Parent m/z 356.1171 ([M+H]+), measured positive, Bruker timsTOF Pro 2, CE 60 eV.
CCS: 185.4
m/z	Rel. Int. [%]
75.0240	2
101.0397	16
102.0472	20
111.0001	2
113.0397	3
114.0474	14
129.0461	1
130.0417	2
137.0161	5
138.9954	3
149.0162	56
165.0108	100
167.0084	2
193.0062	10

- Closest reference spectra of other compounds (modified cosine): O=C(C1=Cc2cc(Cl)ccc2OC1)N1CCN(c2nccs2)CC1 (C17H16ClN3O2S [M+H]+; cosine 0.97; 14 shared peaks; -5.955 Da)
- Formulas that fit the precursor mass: C9H19ClFN9OS (-2.1 ppm), C19H18ClN3O2 (+3.0 ppm), C12H21NO11 (-4.6 ppm), C9H21F3N3O6P (-6.1 ppm), C11H15FN9O2P (+7.9 ppm); 86 CHNOPSFCl formulas within 10 ppm
- Formula: C19H18ClN3O2
- Any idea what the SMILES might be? C1CN(c2ccccn2)CCN1C(=O)C1=Cc2cc(Cl)ccc2OC1
- What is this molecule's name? 1-(6-chloro-2H-chromene-3-carbonyl)-4-(pyridin-2-yl)piperazine
